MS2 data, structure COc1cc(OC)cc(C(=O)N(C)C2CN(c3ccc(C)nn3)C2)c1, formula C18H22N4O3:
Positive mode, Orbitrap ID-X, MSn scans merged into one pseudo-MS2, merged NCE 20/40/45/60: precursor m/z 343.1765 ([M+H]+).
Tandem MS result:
strong (>30%): 148.0867 [C8H10N3+] 343.1763 [C18H23N4O3+]
medium (5-30%): 66.0337 [C4H4N+] 79.0177 [C5H3O+] 93.0446 [C5H5N2+] 122.0360 [C7H6O2+] 155.0700 165.0545 [C9H9O3+]
